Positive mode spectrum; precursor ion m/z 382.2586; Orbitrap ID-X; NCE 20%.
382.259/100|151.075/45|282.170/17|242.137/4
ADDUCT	[M+H]+
CANDIDATE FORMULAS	C19H37F2NO2S (0.0 ppm), C21H35NO5 (-0.5 ppm), C17H31F4N5 (-0.6 ppm), C16H36ClN5O3 (+1.7 ppm), C22H31N5O (-4.0 ppm); 12 CHNOPSFCl formulas within 5 ppm
FORMULA	C21H35NO5
SMILES	COc1ccc(OC)c(COCC(O)CN2C(C)(C)CC(O)CC2(C)C)c1
